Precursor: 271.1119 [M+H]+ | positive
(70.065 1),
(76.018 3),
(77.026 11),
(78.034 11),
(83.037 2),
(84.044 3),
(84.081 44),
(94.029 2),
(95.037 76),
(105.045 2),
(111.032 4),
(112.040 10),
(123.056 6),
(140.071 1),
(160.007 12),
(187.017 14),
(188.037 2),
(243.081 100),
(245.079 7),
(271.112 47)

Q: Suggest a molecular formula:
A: C12H18N2O3S
Q: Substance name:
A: 6-ethoxy-N-methyl-N-(2-methylprop-2-en-1-yl)pyridine-3-sulfonamide
Q: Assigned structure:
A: C=C(C)CN(C)S(=O)(=O)c1ccc(OCC)nc1
Q: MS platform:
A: Bruker timsTOF Pro 2
Q: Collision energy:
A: 20/40/60 eV combined
Q: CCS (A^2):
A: 161.8
